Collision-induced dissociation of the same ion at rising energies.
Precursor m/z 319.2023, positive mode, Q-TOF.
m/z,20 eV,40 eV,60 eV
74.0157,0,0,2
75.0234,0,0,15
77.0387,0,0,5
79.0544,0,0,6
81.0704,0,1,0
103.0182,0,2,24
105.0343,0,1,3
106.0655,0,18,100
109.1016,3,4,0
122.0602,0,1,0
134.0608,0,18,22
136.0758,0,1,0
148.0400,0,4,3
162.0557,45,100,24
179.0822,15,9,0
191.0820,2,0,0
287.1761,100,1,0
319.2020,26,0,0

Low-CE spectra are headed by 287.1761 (C17H23N2O2+); high-CE spectra are headed by 106.0655 (C7H8N+).
ADDUCT: [M+H]+
FORMULA: C18H26N2O3
SMILES: CNC(=O)c1cccc(C(=O)NCC2(CCOC)CCCC2)c1
